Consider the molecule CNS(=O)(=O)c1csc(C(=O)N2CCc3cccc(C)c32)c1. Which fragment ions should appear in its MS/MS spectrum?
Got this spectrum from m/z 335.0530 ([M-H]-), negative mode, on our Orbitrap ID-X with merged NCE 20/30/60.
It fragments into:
64.9698  100 <HO2S->, 91.9807  93 <CH2NO2S->, 335.0529  86 <C15H15N2O3S2->, 242.0640  27 <C14H12NOS->, 63.9620  20 <O2S->, 56.9800  7, 175.9840  6 <C5H6NO2S2->, 130.0658  4 <C9H8N->, 271.0906  4, 287.0855  4, 93.9964  3 <CH4NO2S->, 132.0815  3 <C9H10N->, 155.0042  2
